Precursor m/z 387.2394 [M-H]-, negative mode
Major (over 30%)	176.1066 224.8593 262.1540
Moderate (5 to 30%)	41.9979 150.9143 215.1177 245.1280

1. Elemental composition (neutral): C21H32N4O3
2. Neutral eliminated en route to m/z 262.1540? C7H11NO
3. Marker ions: 41.9979 = cyanate
4. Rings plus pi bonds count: 8
5. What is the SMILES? C1CCC(NC(=O)NCCNC(=O)c2ccc(NC(=O)C(C)(C)C)cc2)CC1
6. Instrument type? Orbitrap ID-X
7. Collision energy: NCE 60
